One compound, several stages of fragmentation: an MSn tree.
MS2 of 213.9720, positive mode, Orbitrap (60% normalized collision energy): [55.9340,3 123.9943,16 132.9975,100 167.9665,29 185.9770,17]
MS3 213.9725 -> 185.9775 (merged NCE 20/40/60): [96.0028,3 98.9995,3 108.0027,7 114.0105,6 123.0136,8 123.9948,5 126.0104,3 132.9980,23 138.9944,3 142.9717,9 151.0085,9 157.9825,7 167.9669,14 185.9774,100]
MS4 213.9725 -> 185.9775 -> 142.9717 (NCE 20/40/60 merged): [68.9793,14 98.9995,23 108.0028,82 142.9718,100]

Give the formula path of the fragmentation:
C8H5ClNO2S+ -(CO)-> C7H5ClNOS+ -(CHNO)-> C6H4ClS+
Question: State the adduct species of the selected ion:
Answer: [M+H]+
Question: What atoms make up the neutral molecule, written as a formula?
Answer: C8H4ClNO2S
Question: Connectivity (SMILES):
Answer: O=C(O)c1nc2cc(Cl)ccc2s1
